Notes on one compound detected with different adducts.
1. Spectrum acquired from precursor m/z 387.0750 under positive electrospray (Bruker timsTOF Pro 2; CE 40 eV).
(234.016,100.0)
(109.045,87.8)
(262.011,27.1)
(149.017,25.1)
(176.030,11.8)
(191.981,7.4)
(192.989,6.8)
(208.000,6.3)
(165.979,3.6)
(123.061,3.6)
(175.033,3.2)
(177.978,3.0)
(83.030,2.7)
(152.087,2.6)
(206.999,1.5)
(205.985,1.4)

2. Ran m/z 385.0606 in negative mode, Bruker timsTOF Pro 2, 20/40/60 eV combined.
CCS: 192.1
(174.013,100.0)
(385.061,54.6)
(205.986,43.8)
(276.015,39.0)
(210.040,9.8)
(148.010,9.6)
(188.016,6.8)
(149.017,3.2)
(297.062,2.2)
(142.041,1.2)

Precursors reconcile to 386.0677 from 387.0750 as [M+H]+; 386.0679 from 385.0606 as [M-H]-.
Formula	C18H15FN4OS2
Fragments	from the [M+H]+ precursor, 262.011 C11H8N3OS2+, 234.016 C10H8N3S2+, 208.000 C8H6N3S2+, 109.045 C7H6F+
Smiles	CC(Sc1nnc2sc3ccccc3n12)C(=O)NCc1ccc(F)cc1
